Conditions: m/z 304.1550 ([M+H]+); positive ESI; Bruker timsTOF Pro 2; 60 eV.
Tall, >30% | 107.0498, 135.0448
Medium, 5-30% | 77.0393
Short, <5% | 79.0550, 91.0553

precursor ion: C17H22NO4+
fragments: 135.0448 C8H7O2+, 107.0498 C7H7O+, 77.0393 C6H5+
formula: C17H21NO4
rdbe: 8
smiles: O=C(O)c1ccc(CC(=O)N(CC2CCOC2)C2CC2)cc1
